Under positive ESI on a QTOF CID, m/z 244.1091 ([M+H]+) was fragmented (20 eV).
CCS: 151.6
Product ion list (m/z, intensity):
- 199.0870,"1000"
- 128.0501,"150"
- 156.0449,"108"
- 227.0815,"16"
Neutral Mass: 243.1008
Candidate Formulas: C8H16F3N3S (+0.5 ppm), C5H15ClFN7O (+3.1 ppm), C13H13N3O2 (+4.3 ppm), C10H17N3O2S (-9.6 ppm); 15 CHNOPSFCl formulas within 10 ppm
Formula: C13H13N3O2
Precursor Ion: C13H14N3O2+
Fragments: 199.0870 C12H11N2O+; 156.0449 C10H6NO+; 128.0501 C9H6N+
Groups: amide; benzene ring; pyridine
Smiles: CC(NC(=O)c1nccc2ccccc12)C(N)=O
Name: (2S)-2-[(isoquinolin-1-yl)formamido]propanamide
